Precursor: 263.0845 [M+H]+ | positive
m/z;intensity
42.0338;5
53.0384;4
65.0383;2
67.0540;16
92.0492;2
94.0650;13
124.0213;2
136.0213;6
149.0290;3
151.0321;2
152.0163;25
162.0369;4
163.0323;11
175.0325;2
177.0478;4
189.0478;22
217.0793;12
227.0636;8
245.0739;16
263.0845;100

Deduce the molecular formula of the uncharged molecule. C13H14N2O2S
Best-matching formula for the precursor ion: C13H15N2O2S+
Fragment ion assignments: 245.0739 C13H13N2OS+, 227.0636 C13H11N2S+, 217.0793 C12H13N2S+, 189.0478 C10H9N2S+, 163.0323 C8H7N2S+, 136.0213 C7H6NS+, 94.0650 C6H8N+, 67.0540 C5H7+
NEUTRAL_LOSSES: H2O (water) to 245.0739; H4O2 (two waters) to 227.0636; CH2O2 (formic acid (or H2O + CO)) to 217.0793
Elucidated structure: n1c(N2CCCC(C(=O)O)C2)sc2ccccc12
Which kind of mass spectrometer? Orbitrap ID-X
Energy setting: stepped or merged NCE 20/45/60
